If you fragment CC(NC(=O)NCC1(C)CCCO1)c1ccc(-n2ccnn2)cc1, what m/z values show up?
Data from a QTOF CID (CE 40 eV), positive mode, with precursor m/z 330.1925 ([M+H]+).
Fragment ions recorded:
81.0710;23,98.0964;10,99.0817;29,104.0624;76,117.0713;18,144.0825;26,172.0859;19,215.0943;100
Ion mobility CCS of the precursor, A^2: 181.2
